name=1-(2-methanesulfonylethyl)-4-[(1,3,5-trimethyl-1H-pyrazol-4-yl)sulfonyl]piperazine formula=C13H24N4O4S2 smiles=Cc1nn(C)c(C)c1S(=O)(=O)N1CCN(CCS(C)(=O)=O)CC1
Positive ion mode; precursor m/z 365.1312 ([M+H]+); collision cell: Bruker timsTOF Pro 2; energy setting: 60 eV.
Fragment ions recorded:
68.050 10
70.066 40
78.986 5
82.066 24
83.061 30
83.073 5
84.069 69
84.081 44
97.076 24
109.076 78
111.092 32
113.108 100
123.092 9
125.071 23
150.059 39
173.039 74
